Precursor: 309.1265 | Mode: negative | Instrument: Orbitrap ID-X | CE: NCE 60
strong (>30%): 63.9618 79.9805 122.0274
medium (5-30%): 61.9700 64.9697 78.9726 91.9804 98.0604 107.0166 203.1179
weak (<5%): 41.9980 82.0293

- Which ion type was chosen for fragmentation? [M-H]-
- Elemental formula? C15H22N2O3S
- 2D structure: CCCS(=O)(=O)NCC1CC(=O)N(Cc2ccccc2)C1
